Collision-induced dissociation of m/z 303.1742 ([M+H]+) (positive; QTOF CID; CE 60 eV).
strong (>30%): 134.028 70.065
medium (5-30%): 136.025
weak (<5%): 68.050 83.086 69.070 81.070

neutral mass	302.1664
precursor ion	C14H27N2O3S+
fragments	134.028 C4H8NO2S+; 70.065 C4H8N+; 68.050 C4H6N+
diagnostic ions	70.065 = pyrrolinium (proline/pyrrolidine immonium)
formula	C14H26N2O3S
rdbe	3
groups	amide, sulfonamide, pyrrolidine
smiles	CC(C)(C)CC1CCCN1C(=O)CN1CCCS1(=O)=O
